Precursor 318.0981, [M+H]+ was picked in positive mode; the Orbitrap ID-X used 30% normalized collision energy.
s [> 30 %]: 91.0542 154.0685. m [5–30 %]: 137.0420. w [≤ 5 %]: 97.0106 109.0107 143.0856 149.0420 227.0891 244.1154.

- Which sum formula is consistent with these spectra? C17H19NOS2
- Assign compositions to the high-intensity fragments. 154.0685 C8H12NS+; 137.0420 C8H9S+; 91.0542 C7H7+
- Which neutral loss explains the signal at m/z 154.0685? C9H8OS
- Present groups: amide; thioether; benzene ring; thiophene
- Structure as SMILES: c1cccc(CSCC(=O)NCC2(c3ccsc3)CC2)c1
